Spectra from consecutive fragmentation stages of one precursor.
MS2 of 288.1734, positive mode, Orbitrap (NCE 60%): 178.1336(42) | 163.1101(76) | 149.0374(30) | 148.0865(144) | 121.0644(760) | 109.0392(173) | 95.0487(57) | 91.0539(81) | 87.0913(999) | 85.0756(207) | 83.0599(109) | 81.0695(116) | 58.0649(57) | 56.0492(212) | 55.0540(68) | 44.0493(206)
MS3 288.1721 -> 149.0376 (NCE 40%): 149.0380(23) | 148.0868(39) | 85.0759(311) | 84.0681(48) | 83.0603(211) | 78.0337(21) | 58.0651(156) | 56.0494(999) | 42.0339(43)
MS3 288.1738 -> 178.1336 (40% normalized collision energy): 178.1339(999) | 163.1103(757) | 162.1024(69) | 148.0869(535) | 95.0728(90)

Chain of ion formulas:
C13H26N3O2S+ -(C9H17N)-> C4H9N2O2S+
- Which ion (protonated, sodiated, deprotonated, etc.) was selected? [M+H]+
- What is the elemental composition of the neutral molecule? C13H25N3O2S
- Compound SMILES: O=S(=O)(N1CCNCC1)N1CCCCC1C1CCC1
